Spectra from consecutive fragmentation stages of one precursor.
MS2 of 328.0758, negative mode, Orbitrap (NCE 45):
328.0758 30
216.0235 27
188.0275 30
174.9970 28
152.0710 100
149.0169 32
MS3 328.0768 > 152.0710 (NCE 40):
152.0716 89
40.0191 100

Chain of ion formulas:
C16H14N3O3S- -(C8H4N2OS)-> C8H10NO2-
1. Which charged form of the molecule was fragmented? [M-H]-
2. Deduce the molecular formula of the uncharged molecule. C16H15N3O3S
3. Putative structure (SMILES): O=C(Nc1ccc2ncsc2c1)c1coc(C2CCOCC2)n1
